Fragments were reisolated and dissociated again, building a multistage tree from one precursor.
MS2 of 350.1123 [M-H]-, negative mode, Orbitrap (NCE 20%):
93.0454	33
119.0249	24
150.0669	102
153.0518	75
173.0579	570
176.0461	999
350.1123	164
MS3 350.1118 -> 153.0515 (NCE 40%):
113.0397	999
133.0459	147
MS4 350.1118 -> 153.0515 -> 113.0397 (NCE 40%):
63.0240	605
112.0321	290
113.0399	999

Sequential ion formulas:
C17H15F3N3O2- -(C8H8FN3O2)-> C9H7F2- -(F2H2)-> C9H5-
{"formula": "C17H16F3N3O2", "smiles": "N(C)C(=O)c1ccc(NC(=O)C(C)c2ccc(C(F)(F)F)cc2)nc1"}
